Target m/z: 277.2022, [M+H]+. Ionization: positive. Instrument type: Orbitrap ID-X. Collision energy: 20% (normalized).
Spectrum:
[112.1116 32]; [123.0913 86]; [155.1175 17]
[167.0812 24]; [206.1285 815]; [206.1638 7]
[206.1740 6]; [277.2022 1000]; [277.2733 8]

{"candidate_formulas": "C15H24N4O (-0.3 ppm), C15H32S2 (+1.4 ppm), C12H25FN4O2 (-4.5 ppm), C14H28O5 (+4.5 ppm)", "formula": "C15H24N4O", "smiles": "N1(C(C)CNC(=O)c2ncc3n2CCCC3)CCCC1"}
